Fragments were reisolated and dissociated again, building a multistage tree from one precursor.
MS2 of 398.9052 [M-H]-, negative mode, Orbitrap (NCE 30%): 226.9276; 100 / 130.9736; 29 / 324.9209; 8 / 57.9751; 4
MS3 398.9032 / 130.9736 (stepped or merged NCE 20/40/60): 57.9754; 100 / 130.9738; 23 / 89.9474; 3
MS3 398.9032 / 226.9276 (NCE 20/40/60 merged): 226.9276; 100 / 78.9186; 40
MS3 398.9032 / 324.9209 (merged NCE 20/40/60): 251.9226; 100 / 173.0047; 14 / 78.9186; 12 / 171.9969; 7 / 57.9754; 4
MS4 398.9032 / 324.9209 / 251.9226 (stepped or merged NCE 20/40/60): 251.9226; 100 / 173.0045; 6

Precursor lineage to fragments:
C12H8BrN4OS3-, minus C9H5BrN2OS gives C3H3N2S2-
C12H8BrN4OS3-, minus C5H4N2OS2 gives C7H4BrN2S-
formula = C12H9BrN4OS3
smiles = Cc1nnc(SCC(=O)Nc2nc3ccc(Br)cc3s2)s1
